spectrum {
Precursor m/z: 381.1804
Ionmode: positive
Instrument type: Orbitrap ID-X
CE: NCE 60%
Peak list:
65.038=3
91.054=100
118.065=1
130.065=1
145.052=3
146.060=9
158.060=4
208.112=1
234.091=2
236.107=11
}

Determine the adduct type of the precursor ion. [M+H]+
Neutral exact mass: 380.1736
Best-matching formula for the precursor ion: C22H25N2O4+
Major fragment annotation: 236.107 C16H14NO+; 146.060 C9H8NO+; 91.054 C7H7+
What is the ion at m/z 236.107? C16H14NO+
Neutral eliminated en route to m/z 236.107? C6H11NO3
Marker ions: 91.054 = benzyl/tropylium
Which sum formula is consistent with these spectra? C22H24N2O4
Sum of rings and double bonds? 12
Substructures: carboxylic acid; amide; benzene ring; indole
Molecular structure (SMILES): CC(C)C(NC(=O)Cn1ccc2ccc(OCc3ccccc3)cc21)C(=O)O
